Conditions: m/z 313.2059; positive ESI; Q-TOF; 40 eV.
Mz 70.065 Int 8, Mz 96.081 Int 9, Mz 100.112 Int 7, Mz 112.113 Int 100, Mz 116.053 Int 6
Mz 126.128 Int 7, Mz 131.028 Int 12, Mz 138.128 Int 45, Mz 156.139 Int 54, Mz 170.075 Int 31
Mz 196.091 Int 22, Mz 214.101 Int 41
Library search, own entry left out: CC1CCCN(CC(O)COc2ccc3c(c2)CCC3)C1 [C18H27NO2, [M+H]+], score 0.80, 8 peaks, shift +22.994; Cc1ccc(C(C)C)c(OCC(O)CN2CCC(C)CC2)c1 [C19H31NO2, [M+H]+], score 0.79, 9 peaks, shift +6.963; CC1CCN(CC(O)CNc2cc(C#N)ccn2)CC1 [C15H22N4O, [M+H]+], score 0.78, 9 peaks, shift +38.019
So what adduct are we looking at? [M+H]+
Candidate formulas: C15H28N4OS (+0.8 ppm), C14H30ClFN2O2 (+2.0 ppm), C10H23F3N8 (-3.7 ppm), C15H25FN4O2 (+7.9 ppm); 13 CHNOPSFCl formulas within 10 ppm
Suggest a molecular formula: C15H28N4OS
What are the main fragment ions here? 214.101 C9H16N3OS+, 196.091 C9H14N3S+, 170.075 C7H12N3S+, 156.139 C9H18NO+, 138.128 C9H16N+, 112.113 C7H14N+, 96.081 C6H10N+, 70.065 C4H8N+
Structure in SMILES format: CC1CCN(CC(O)CNc2nc(C(C)(C)C)ns2)CC1
